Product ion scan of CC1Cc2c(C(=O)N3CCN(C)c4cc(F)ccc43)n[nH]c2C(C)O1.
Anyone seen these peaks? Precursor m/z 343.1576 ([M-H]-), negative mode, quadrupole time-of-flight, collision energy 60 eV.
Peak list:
{"moz": [148.0443,107.0610,163.0671,135.0358,149.0512,150.0228,150.0588,91.0196], "RelativeIntensity": [1.00,0.87,0.71,0.70,0.67,0.46,0.44,0.37]}
